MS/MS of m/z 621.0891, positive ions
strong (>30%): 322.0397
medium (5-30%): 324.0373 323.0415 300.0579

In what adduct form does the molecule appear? [2M+Na]+. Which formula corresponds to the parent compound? C12H14ClN3O2S. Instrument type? Bruker timsTOF Pro 2. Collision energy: 20 eV. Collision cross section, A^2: 230.8.
